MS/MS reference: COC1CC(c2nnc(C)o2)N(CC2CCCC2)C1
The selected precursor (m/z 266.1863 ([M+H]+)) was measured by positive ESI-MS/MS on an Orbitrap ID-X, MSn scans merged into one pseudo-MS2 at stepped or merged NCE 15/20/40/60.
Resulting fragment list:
<5%	114.0913 [C6H12NO+],266.1865 [C14H24N3O2+]
5-30%	83.0854 [C6H11+],100.0756 [C5H10NO+],150.1277 [C10H16N+]
>30%	55.0542 [C4H7+],68.0494 [C4H6N+],182.1540 [C11H20NO+]
